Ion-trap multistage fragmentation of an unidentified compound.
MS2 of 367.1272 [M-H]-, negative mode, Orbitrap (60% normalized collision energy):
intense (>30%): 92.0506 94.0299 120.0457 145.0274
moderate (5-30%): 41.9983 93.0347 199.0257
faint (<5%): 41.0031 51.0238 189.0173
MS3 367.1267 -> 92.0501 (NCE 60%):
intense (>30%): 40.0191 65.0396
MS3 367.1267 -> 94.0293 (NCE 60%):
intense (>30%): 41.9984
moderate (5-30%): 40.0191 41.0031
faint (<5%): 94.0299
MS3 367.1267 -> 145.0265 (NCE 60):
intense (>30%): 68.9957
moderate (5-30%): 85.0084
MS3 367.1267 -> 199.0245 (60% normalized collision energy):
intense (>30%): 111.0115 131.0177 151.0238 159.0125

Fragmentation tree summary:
C18H18F3N2O3- -(C12H12F3NO3)-> C6H6N-
C18H18F3N2O3- -(C13H14F3NO2)-> C5H4NO-
C18H18F3N2O3- -(C11H14N2O3)-> C7H4F3-
C18H18F3N2O3- -(C9H14NO2)-> C9H4F3NO-
1. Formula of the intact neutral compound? C18H19F3N2O3
2. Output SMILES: COCCn1cc(C(=O)NC(C)c2cccc(C(F)(F)F)c2)ccc1=O
